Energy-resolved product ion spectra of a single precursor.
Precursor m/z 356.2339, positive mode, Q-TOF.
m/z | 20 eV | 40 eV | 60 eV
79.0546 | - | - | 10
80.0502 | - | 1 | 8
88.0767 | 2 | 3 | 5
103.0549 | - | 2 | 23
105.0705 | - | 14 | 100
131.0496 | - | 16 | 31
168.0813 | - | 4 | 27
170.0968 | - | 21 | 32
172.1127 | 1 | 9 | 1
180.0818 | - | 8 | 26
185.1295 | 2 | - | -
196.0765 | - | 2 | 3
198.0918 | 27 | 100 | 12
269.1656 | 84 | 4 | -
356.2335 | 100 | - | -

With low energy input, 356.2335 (C21H30N3O2+) is the prominent product ion; with high energy input, 105.0705 (C8H9+) is.
Q: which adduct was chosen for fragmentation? [M+H]+
Assign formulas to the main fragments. 269.1656 C17H21N2O+, 198.0918 C13H12NO+, 180.0818 C13H10N+, 170.0968 C12H12N+, 168.0813 C12H10N+, 105.0705 C8H9+, 103.0549 C8H7+, 79.0546 C6H7+
Give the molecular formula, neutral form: C21H29N3O2
Please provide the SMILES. CC(C)(CNC(=O)c1cccn1CCc1ccccc1)N1CCOCC1
